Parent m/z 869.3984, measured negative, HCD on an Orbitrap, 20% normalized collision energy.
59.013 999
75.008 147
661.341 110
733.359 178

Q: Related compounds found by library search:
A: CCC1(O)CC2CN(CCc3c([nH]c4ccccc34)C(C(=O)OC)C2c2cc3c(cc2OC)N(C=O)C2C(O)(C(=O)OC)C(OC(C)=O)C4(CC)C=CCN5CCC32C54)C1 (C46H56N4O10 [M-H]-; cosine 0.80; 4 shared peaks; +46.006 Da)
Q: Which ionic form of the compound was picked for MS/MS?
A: [M+HCOO]-
Q: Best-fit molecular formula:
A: C46H56N4O10
Q: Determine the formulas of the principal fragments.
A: 661.341 C40H45N4O5-, 59.013 C2H3O2-
Q: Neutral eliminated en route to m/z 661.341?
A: C7H12O7
Q: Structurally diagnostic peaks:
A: 59.013 = acetate or sugar cross-ring ion
Q: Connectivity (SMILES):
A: CCC1(O)CC2CN(CCc3c([nH]c4ccccc34)C(C(=O)OC)(c3cc4c(cc3OC)N(C=O)C3C(O)(C(=O)OC)C(OC(C)=O)C5(CC)C=CCN6CCC43C65)C2)C1
Q: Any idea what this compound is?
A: vincristine
Q: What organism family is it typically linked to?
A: Apocynaceae
